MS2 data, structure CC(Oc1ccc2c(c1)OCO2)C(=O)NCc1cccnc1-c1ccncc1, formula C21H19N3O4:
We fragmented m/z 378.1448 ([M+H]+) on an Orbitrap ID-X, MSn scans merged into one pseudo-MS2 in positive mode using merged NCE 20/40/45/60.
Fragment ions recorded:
62.015 (6), 63.023 (10), 87.023 (5), 88.031 (13), 113.038 (18), 114.034 (3), 114.046 (19), 117.057 (4), 132.057 (3), 140.049 (23), 141.057 (63), 154.065 (6), 167.060 (13), 168.068 (100), 169.076 (8), 181.076 (17), 182.084 (7), 183.092 (49), 240.113 (6), 378.145 (7)
